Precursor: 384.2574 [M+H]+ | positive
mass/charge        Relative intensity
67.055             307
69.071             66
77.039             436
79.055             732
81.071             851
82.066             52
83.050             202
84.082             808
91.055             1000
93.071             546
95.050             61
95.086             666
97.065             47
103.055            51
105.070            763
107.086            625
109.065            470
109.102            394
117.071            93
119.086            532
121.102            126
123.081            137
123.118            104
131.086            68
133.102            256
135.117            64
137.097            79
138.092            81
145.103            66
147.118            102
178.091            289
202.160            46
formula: C21H37NO3S
fragments: 105.070 C8H9+, 91.055 C7H7+, 84.082 C5H10N+, 81.071 C6H9+, 79.055 C6H7+
groups: amide; sulfone; piperidine
smiles: CCC(C)(C)C1CCC2(CC1)CC2C(=O)N1CCC(S(=O)(=O)CC)CC1
instrument: Bruker timsTOF Pro 2
collision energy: 60 eV
ccs: 199.1
